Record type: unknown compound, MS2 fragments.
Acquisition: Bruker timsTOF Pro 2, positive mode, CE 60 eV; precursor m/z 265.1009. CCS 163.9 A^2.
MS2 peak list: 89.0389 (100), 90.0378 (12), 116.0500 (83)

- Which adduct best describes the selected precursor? [M+H]+
- Deduce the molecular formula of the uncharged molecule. C13H16N2O2S
- Structure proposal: N#Cc1ccc(CN2CCCS(=O)(=O)CC2)cc1
- Exam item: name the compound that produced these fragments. 4-[(1,1-dioxo-1lambda6,4-thiazepan-4-yl)methyl]benzonitrile
